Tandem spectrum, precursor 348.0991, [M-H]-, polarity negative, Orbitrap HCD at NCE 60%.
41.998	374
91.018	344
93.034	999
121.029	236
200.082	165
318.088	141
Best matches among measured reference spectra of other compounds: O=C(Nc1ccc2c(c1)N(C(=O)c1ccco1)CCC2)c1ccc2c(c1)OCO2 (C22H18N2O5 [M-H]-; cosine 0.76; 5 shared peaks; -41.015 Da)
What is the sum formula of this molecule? C19H15N3O4
Any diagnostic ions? 41.998 = cyanate
Top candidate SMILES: Cn1nc(-c2ccc(NC(=O)c3ccc4c(c3)OCO4)cc2)ccc1=O
